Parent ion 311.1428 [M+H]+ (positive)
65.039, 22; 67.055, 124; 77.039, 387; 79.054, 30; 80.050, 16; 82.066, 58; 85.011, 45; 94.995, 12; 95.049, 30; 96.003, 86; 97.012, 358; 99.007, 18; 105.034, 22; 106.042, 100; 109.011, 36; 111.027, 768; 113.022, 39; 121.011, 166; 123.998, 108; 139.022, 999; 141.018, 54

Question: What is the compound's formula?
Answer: C15H22N2O3S
Question: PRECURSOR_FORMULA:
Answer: C15H23N2O3S+
Question: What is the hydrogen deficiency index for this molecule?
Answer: 6
Question: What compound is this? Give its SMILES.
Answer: CCc1ccsc1C(=O)NC1CC(N(CC)CC(=O)O)C1
Question: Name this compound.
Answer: 2-{ethyl[3-(3-ethylthiophene-2-amido)cyclobutyl]amino}acetic acid
Question: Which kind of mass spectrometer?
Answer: Bruker timsTOF Pro 2
Question: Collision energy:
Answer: 60 eV
Question: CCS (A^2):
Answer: 172.2
